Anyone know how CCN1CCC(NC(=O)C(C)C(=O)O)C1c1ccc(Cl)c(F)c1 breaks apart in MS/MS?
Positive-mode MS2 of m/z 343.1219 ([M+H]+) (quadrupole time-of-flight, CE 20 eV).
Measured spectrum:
Mz = [198.049,226.080,243.106,299.132,325.112,343.123]
RelativeIntensity = [3,25,12,100,3,82]
annotation = ["C10H10ClFN+","C12H14ClFN+","C12H17ClFN2+","C15H21ClFN2O+","C16H19ClFN2O2+","C16H21ClFN2O3+"]
